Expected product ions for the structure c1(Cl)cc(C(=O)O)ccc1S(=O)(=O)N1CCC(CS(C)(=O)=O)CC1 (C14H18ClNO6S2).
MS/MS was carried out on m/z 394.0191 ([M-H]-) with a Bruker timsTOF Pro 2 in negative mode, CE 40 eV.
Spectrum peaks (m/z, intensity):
63.9620 11
78.9850 98
111.0004 43
119.0163 4
126.9957 5
174.9623 100
176.0753 9
189.9723 11
270.0370 22
Ion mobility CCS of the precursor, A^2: 198.8
